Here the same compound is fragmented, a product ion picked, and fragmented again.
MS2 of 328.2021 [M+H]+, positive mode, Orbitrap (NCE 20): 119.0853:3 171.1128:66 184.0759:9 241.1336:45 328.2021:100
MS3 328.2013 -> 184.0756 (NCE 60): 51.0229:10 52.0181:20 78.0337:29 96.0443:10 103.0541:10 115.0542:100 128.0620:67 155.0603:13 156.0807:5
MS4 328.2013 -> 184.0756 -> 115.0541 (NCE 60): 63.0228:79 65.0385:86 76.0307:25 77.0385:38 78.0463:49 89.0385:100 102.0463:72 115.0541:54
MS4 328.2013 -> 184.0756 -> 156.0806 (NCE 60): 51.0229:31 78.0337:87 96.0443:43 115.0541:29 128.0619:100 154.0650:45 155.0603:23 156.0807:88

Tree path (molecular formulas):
C19H26N3O2+ -(C7H16N2O)-> C12H10NO+ -(CO)-> C11H10N+
formula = C19H25N3O2
smiles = Cn1cc(-c2ccccc2)cc1C(=O)NCCCN1CCOCC1
name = 1-METHYL-N-[3-(MORPHOLIN-4-YL)PROPYL]-4-PHENYL-1H-PYRROLE-2-CARBOXAMIDE
